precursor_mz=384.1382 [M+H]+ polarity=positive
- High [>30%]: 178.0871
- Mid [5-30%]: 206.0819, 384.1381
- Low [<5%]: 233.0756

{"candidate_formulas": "C20H21N3O3S (+1.5 ppm), C22H22ClNO3 (+5.5 ppm), C13H21F3N5O3P (-6.5 ppm), C17H22ClF4NO2 (+8.9 ppm); 114 CHNOPSFCl formulas within 10 ppm", "formula": "C20H21N3O3S", "smiles": "CC(C(=O)Nc1sc2c(c1C#N)CCCC2)N1C(=O)C2CC=CCC2C1=O", "instrument": "Bruker timsTOF Pro 2", "collision_energy": "20 eV", "ccs": "185.6"}
